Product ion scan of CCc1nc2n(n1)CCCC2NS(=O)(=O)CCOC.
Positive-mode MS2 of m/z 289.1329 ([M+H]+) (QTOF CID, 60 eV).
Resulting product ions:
68.050 45 C4H6N+
83.048 10
83.061 28
95.060 12 C5H7N2+
96.057 7 C4H6N3+
98.072 44 C4H8N3+
110.071 5 C5H8N3+
111.067 23
111.080 11
112.075 6
122.071 12 C6H8N3+
122.097 7
125.083 9 C5H9N4+
135.081 6
137.083 32 C6H9N4+
138.091 7
138.103 49 C7H12N3+
148.088 7 C8H10N3+
150.103 100 C8H12N3+
165.114 21 C8H13N4+
